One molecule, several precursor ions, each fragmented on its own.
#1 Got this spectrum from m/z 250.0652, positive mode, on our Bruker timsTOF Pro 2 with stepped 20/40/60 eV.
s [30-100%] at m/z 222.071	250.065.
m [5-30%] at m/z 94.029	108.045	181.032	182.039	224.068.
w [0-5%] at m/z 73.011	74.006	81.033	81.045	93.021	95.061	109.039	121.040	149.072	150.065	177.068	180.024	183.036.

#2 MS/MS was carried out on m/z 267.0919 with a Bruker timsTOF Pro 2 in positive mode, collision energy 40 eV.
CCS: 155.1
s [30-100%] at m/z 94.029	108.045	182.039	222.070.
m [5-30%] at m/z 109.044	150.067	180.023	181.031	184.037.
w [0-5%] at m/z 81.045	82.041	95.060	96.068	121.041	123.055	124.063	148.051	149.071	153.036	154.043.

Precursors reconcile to 266.0845 from 250.0652 as [M+H-NH3]+, 266.0846 from 267.0919 as [M+H]+.
Assigned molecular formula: C11H14N4O2S
Top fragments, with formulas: from the [M+H]+ precursor, 222.070 C10H12N3OS+; 182.039 C7H8N3OS+; 180.023 C7H6N3OS+; 154.043 C6H8N3S+; 150.067 C7H8N3O+
Q: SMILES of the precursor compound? CCC(Sc1nnc(-c2ccco2)n1C)C(N)=O
